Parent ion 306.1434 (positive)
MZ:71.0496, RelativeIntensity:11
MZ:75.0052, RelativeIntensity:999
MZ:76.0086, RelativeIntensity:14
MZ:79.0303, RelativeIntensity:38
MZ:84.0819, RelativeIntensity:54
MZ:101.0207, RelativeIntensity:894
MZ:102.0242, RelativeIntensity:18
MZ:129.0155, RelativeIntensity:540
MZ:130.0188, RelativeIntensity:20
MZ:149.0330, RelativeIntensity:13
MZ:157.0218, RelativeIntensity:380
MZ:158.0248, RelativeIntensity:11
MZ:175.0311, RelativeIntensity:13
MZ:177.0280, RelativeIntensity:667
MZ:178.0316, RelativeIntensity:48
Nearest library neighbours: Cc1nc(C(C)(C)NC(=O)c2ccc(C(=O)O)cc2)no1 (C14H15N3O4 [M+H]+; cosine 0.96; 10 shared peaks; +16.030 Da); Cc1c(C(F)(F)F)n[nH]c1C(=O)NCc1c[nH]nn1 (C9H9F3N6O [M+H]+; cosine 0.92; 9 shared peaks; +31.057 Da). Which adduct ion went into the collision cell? [M+H]+. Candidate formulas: C16H20FN3S (-0.2 ppm), C13H18F3N3O2 (+3.3 ppm), C16H17F2N3O (+7.1 ppm), C8H21F2N5O3S (+9.2 ppm), C18H18F3N (-9.9 ppm); 25 CHNOPSFCl formulas within 10 ppm. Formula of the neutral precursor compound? C13H18F3N3O2. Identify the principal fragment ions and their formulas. 177.0280 C6H4F3N2O+, 84.0819 C5H10N+. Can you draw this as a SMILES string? CCOC1CC(N(C)C(=O)c2[nH]nc(C(F)(F)F)c2C)C1. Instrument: Bruker timsTOF Pro 2. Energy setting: 60 eV. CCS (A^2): 165.2.
